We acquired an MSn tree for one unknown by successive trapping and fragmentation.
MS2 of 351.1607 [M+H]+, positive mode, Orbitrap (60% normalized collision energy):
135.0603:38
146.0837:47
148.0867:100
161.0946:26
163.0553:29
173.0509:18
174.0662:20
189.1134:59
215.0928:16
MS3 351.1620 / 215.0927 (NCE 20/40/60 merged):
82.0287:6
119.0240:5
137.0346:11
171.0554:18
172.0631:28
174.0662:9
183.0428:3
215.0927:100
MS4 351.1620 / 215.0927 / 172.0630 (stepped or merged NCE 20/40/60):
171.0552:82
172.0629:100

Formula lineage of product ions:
C20H20FN4O+, minus C9H9F gives C11H11N4O+, minus CH3N2 gives C10H8N2O+
{"formula": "C20H19FN4O", "smiles": "c1nc(-n2nc(C)cc2C)ccc1NC(=O)C1CC1c1ccc(F)cc1"}
